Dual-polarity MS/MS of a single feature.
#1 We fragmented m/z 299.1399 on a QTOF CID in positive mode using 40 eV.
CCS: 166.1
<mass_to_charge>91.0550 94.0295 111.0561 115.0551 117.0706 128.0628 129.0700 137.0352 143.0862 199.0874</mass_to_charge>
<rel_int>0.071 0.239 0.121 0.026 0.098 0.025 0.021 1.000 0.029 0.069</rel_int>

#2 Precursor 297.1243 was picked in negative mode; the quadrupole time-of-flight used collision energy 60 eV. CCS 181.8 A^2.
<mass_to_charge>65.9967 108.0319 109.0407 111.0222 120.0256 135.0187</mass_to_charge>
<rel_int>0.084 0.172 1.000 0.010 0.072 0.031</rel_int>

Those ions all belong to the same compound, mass 298.1326 from 299.1399 as [M+H]+, 298.1316 from 297.1243 as [M-H]-.
formula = C17H18N2O3
fragments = from the [M+H]+ precursor, 137.0352 C6H5N2O2+; 117.0706 C9H9+; 111.0561 C5H7N2O+; 94.0295 C5H4NO+; 91.0550 C7H7+
smiles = O=C(Nc1ncccc1O)C1CCCOC1c1ccccc1
